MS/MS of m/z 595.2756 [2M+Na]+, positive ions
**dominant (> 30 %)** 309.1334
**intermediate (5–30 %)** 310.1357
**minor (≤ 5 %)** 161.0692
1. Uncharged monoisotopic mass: 286.1430
2. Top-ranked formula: C15H18N4O2
3. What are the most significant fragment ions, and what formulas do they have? 309.1334 C15H18N4NaO2+
4. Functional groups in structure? methoxy, urea, pyridine
5. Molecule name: 3-(3-methoxy-6-methylpyridin-2-yl)-1-[1-(pyridin-2-yl)ethyl]urea
6. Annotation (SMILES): c1ccc(C(C)NC(=O)Nc2nc(C)ccc2OC)nc1
7. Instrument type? Bruker timsTOF Pro 2
8. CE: 20 eV
9. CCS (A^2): 253.7
